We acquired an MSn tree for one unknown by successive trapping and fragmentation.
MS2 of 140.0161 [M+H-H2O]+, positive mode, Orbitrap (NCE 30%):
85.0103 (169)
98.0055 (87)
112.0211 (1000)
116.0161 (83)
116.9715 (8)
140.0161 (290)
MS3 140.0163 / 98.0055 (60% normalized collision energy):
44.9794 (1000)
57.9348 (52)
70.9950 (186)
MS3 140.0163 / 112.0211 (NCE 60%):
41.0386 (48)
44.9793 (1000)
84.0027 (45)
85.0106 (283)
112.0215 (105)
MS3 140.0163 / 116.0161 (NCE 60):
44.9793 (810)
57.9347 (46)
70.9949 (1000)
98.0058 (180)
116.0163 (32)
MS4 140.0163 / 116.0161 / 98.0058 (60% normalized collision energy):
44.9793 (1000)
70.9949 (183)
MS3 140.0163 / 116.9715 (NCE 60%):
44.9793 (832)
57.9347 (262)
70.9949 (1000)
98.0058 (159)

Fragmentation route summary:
C6H6NOS+, minus C2H2O gives C4H4NS+
C6H6NOS+, minus CO gives C5H6NS+
C6H6NOS+, minus C2 gives C4H6NOS+, minus H2O gives C4H4NS+
1. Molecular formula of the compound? C6H7NO2S
2. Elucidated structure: O=C(O)CCc1cscn1
